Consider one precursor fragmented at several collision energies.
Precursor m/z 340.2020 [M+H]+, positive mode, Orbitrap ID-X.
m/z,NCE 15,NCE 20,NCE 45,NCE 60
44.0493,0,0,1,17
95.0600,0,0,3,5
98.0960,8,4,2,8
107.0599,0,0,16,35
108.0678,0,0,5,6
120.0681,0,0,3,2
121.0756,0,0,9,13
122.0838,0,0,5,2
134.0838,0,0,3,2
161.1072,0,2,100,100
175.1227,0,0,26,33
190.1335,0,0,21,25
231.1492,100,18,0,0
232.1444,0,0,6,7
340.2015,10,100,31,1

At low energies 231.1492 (C14H19N2O+) dominates the spectrum; 161.1072 (C10H13N2+) does so at high energies.
Question: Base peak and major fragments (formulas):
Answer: 231.1492 C14H19N2O+, 190.1335 C11H16N3+, 175.1227 C11H15N2+, 161.1072 C10H13N2+, 121.0756 C7H9N2+, 107.0599 C6H7N2+, 44.0493 C2H6N+
Question: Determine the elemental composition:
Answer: C20H25N3O2
Question: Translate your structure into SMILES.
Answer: Cc1ccccc1OCC(=O)NCC1CCN(c2ccncc2)CC1
